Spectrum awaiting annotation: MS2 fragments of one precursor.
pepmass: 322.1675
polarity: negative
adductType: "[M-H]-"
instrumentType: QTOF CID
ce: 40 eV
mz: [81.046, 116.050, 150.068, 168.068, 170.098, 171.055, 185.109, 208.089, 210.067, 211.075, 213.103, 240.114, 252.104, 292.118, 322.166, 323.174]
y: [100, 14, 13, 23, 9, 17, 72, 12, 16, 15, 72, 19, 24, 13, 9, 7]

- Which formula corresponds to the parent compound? C18H21N5O
- Assigned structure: n1(C)nccc1C(=O)Nc1cnn(-c2cccc(C)c2)c1CCC
